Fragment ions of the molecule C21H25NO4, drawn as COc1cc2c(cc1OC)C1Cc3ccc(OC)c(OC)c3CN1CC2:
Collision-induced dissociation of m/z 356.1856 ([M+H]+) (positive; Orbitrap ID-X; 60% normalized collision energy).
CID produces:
m/z       Intensity
-------------------
105.070   5
131.073   7
133.065   3
135.044   3
148.076   15
150.068   15
159.068   6
165.091   11
176.071   27
177.079   29
190.086   4
192.102   100
